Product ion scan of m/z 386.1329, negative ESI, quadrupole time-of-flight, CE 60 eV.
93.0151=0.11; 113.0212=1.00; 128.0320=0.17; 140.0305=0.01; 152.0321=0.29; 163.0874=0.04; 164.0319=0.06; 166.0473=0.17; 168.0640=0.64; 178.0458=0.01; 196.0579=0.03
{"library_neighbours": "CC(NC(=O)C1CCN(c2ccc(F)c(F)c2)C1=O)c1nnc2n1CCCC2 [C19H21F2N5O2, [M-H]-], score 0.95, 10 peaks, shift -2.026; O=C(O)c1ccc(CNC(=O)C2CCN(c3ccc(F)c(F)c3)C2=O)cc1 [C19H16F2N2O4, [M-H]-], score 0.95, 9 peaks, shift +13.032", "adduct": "[M-H]-", "candidate_formulas": "C12H21ClF3N7O2 (+1.1 ppm), C20H19F2N3O3 (+1.9 ppm), C15H25F3NO5P (-5.3 ppm), C28H18FN (-5.6 ppm), C10H20ClF6N7 (+7.5 ppm); 110 CHNOPSFCl formulas within 10 ppm", "formula": "C20H19F2N3O3", "precursor_ion": "C20H18F2N3O3-", "fragments": "168.0640 C9H8F2N-, 166.0473 C9H6F2N-, 152.0321 C8H4F2N-, 128.0320 C6H4F2N-, 113.0212 C6H3F2-", "smiles": "O=C(NCCNC(=O)C1CCN(c2ccc(F)c(F)c2)C1=O)c1ccccc1", "name": "N-(2-{[1-(3,4-difluorophenyl)-2-oxopyrrolidin-3-yl]formamido}ethyl)benzamide"}
